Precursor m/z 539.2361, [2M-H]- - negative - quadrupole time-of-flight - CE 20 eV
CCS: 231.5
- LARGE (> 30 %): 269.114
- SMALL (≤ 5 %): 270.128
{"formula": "C12H18N2O5", "fragments": "269.114 C12H17N2O5-"}
